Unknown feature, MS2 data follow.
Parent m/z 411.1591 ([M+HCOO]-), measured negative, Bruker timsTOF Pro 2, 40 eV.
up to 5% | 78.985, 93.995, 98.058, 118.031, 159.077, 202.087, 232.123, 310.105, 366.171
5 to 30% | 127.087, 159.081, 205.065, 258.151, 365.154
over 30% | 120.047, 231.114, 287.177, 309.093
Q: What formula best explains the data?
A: C18H26N2O4S
Q: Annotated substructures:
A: amide, sulfonamide, benzene ring, piperidine
Q: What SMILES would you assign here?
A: CC1(C)CC(NC(=O)C2CCCN(S(C)(=O)=O)C2)c2ccccc2O1
